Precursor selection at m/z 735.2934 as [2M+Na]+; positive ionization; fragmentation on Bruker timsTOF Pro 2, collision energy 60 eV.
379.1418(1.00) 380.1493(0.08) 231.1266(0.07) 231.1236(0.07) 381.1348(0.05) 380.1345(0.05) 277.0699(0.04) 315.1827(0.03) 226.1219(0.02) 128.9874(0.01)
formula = C15H24N4O4S
smiles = Cc1cc(N2CCCC(NS(=O)(=O)C3CCOCC3)C2=O)n(C)n1
